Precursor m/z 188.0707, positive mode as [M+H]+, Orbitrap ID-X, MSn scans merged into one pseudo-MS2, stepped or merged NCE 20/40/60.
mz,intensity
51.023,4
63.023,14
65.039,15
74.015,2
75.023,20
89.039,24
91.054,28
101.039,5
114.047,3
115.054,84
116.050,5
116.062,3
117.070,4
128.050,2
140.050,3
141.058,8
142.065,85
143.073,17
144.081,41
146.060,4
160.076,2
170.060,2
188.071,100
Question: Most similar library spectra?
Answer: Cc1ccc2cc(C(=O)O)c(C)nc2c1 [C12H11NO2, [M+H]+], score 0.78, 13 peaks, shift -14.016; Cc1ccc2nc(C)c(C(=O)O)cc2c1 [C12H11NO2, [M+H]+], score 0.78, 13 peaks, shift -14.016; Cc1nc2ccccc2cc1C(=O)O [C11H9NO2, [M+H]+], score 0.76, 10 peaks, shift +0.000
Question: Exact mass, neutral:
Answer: 187.0633
Question: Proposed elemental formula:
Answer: C11H9NO2
Question: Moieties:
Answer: carboxylic acid, benzene ring, pyridine
Question: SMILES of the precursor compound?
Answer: Cc1cc2cccc(C(=O)O)c2cn1
